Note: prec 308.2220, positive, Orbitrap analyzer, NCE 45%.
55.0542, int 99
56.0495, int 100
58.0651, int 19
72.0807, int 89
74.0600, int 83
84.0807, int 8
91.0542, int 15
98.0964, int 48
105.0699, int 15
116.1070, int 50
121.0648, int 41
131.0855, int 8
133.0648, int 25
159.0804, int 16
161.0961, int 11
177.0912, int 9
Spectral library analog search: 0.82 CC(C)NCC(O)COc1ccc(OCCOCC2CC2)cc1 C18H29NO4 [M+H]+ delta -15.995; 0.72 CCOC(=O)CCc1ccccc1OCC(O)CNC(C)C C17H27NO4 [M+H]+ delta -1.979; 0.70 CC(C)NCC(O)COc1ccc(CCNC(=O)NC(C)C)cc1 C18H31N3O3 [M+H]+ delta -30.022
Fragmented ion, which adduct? [M+H]+
Elemental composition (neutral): C18H29NO3
Fragment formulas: 116.1070 C6H14NO+, 74.0600 C3H8NO+, 72.0807 C4H10N+, 56.0495 C3H6N+, 55.0542 C4H7+
